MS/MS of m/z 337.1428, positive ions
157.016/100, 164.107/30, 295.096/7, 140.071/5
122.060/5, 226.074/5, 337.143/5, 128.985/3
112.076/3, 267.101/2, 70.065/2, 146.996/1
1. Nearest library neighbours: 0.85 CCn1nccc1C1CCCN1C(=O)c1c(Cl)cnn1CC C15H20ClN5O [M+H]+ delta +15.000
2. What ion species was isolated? [M+H]+
3. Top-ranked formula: C16H21ClN4O2
4. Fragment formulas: 295.096 C13H16ClN4O2+, 226.074 C10H13ClN3O+, 164.107 C10H14NO+, 157.016 C6H6ClN2O+, 122.060 C7H8NO+
5. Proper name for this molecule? 5-[1-(4-CHLORO-1-ETHYL-1H-PYRAZOLE-5-CARBONYL)PYRROLIDIN-2-YL]-3-(PROPAN-2-YL)-1,2-OXAZOLE
6. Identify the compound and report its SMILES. CCn1ncc(Cl)c1C(=O)N1CCCC1c1cc(C(C)C)no1
7. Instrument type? Orbitrap ID-X
8. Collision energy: NCE 30
